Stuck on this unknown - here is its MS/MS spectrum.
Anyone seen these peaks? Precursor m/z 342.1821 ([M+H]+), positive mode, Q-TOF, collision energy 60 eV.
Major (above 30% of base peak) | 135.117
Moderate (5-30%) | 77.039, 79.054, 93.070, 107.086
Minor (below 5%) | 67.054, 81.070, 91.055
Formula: C19H23N3O3. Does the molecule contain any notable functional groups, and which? ester, pyridine. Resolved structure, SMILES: O=C(OCCn1nc2ccccn2c1=O)C12CC3CC(CC(C3)C1)C2. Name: 2-{3-oxo-2H,3H-[1,2,4]triazolo[4,3-a]pyridin-2-yl}ethyl adamantane-1-carboxylate.
